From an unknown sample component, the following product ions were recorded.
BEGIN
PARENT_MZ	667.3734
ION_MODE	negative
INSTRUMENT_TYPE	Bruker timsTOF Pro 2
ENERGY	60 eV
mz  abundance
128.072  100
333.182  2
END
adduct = [2M-H]-
formula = C18H26N2O4
smiles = C(=O)(O)C1CCCN(C(=O)NCCOc2ccccc2C(C)C)C1
